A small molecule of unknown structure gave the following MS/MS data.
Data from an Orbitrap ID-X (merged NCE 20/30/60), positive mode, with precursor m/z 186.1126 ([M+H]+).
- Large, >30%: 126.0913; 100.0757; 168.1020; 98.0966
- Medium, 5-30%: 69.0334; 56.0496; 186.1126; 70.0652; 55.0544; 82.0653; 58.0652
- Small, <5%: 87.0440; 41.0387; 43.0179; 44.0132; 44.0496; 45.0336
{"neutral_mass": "185.1052", "neutral_losses": "H2O (water) to 168.1020; C2H4O2 (acetic acid) to 126.0913", "formula": "C9H15NO3", "rdbe": "3", "smiles": "CC(CC(=O)O)N1CCCCC1=O", "name": "3-(2-oxopiperidin-1-yl)butanoic acid"}
